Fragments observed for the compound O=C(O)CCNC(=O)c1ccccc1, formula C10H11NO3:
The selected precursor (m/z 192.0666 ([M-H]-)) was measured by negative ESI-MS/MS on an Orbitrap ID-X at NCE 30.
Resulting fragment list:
**+++ [>30%]** 41.9981 [CNO-], 120.0448 [C7H6NO-]
**+ [<5%]** 192.0656
